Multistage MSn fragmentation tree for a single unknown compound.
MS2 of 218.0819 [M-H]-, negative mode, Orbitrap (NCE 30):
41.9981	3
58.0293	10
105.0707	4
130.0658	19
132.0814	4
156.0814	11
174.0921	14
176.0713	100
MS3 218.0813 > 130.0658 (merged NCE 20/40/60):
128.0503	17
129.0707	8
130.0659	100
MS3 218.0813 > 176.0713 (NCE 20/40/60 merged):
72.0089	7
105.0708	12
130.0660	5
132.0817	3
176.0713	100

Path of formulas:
C12H12NO3- -(C3H4O3)-> C9H8N-
C12H12NO3- -(C2H2O)-> C10H10NO2-
Suggest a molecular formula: C12H13NO3
In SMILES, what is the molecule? CC(=O)N1Cc2ccccc2CC1C(=O)O
